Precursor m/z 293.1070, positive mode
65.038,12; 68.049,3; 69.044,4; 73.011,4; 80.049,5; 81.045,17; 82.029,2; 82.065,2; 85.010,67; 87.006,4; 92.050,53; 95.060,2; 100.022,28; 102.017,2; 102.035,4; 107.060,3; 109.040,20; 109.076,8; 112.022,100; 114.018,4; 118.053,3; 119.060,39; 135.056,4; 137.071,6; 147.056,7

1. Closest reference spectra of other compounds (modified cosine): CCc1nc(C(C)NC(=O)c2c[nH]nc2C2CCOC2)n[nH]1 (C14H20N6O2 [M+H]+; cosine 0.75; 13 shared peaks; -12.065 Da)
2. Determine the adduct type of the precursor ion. [M+H]+
3. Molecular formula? C13H16N4O2S
4. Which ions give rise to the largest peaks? 119.060 C7H7N2+, 112.022 C5H6NS+, 109.040 C5H5N2O+, 100.022 C4H6NS+, 92.050 C6H6N+
5. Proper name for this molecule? N-[(4-methyl-1,3-thiazol-5-yl)methyl]-3-(oxolan-3-yl)-1H-pyrazole-4-carboxamide
6. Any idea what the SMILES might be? Cc1ncsc1CNC(=O)c1c[nH]nc1C1CCOC1
7. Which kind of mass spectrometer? Bruker timsTOF Pro 2
8. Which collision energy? 60 eV
9. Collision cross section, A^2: 167.7
